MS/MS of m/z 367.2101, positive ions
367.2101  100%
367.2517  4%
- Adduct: [M+Na]+
- Computed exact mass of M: 344.2212
- Assigned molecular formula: C19H28N4O2
- Instrument: Orbitrap ID-X
- Which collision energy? 20% (normalized)
